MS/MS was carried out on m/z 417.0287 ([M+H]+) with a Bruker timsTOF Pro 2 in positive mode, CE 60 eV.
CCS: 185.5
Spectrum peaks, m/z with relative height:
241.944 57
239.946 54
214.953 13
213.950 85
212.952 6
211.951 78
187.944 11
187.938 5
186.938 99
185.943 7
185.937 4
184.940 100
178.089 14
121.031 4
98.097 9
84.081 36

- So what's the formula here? C16H18BrFN2O3S
- Canonical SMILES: CC(CS(C)(=O)=O)N(C(=O)c1cc2c(F)cc(Br)cc2[nH]1)C1CC1
